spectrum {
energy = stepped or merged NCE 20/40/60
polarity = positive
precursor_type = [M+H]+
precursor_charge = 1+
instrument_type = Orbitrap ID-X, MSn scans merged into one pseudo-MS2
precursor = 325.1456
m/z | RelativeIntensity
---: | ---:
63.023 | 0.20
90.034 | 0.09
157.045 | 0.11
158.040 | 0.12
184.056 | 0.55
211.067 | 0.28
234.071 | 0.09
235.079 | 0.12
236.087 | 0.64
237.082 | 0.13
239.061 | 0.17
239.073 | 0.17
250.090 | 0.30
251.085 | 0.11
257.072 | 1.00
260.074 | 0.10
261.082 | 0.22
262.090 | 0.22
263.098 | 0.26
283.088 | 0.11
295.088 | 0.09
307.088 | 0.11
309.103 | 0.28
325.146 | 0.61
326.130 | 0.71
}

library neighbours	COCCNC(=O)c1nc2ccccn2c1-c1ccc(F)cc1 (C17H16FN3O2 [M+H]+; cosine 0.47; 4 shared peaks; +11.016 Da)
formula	C18H17FN4O
fragments	263.098 C17H12FN2+, 262.090 C17H11FN2+, 261.082 C17H10FN2+, 257.072 C17H9N2O+, 250.090 C16H11FN2+, 239.061 C14H8FN2O+, 236.087 C16H11FN+, 211.067 C13H8FN2+
rdbe	12
smiles	NC(=O)c1cccc2[nH]c(-c3ccc(C4CCCN4)cc3F)nc12
